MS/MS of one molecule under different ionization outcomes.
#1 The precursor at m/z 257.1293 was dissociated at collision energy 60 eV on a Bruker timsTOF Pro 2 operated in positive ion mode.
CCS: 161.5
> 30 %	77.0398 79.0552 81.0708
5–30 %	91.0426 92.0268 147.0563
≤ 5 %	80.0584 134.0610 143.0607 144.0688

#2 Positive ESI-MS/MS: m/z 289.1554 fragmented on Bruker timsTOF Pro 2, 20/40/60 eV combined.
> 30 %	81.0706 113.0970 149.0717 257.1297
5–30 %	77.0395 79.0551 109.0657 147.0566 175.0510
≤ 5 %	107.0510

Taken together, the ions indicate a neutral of 288.1482 from 257.1293 as [M+H-CH3OH]+; 288.1481 from 289.1554 as [M+H]+.
- What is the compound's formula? C16H20N2O3
- Fragmentation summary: from the [M+H-CH3OH]+ precursor, 147.0563 C8H7N2O+, 92.0268 C6H4O+, 81.0708 C6H9+, 79.0552 C6H7+, 77.0398 C6H5+
- Annotation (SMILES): COc1ccc(-c2noc(C3(OC)CCCCC3)n2)cc1
